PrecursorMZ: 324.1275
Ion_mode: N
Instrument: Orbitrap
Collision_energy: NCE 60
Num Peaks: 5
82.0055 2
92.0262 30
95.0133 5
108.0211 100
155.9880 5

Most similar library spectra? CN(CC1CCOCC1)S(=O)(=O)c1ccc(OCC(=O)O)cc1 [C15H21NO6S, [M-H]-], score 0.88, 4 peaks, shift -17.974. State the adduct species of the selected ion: [M-H]-. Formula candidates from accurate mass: C16H23NO4S (0.0 ppm), C17H16FN5O (+2.7 ppm), C13H21F2NO6 (+3.3 ppm), C13H24FNO5S (-3.5 ppm), C9H20FN7O3S (+4.7 ppm); 20 CHNOPSFCl formulas within 5 ppm. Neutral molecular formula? C16H23NO4S. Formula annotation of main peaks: 155.9880 C6H4O3S-; 92.0262 C6H4O-. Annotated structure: CC1CCC(N(C)C(=O)CS(=O)(=O)c2ccc(O)cc2)CC1.
